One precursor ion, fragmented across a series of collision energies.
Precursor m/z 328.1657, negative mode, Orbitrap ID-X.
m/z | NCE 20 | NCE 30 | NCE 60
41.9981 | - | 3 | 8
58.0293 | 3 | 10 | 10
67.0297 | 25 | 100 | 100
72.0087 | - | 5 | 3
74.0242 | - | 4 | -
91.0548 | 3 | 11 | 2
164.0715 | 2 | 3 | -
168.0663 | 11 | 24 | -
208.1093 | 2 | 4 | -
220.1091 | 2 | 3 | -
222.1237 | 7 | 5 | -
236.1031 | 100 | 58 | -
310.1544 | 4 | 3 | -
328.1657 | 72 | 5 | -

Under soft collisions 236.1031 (C11H14N3O3-) leads; under hard collisions 67.0297 (C3H3N2-) leads.
Q: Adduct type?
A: [M-H]-
Q: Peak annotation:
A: 236.1031 C11H14N3O3-, 168.0663 C8H10NO3-, 91.0548 C7H7-, 67.0297 C3H3N2-
Q: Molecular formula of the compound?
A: C18H23N3O3
Q: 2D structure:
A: O=C(COCc1ccccc1)NC1CC(Cn2ccnc2)CC1O
